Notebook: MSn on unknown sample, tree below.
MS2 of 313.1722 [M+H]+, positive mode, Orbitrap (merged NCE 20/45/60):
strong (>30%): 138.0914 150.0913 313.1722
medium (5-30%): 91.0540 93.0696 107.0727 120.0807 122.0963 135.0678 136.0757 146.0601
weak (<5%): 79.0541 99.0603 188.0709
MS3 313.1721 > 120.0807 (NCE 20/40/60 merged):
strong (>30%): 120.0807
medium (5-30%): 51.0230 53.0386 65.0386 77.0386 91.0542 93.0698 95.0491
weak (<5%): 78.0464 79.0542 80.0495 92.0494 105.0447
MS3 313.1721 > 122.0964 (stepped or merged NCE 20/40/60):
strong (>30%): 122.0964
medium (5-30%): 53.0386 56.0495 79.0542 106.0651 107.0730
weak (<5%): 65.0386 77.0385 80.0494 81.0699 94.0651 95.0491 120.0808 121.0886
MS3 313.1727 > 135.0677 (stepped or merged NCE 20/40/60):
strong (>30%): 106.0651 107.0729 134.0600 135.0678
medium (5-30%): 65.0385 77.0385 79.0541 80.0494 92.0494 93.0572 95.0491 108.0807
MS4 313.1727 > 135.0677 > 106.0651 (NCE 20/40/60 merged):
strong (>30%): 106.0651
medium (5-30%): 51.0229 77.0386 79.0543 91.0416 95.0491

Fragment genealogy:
C16H23F2N2O2+ -(C8H13F2NO2)-> C8H10N+
C16H23F2N2O2+ -(C8H11F2NO2)-> C8H12N+
C16H23F2N2O2+ -(C8H14F2NO)-> C8H9NO+ -(CHO)-> C7H8N+
{"formula": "C16H22F2N2O2", "name": "4,4-difluoro-N-[(2-methoxy-4,6-dimethylpyridin-3-yl)methyl]cyclohexane-1-carboxamide", "smiles": "COc1nc(C)cc(C)c1CNC(=O)C1CCC(F)(F)CC1"}
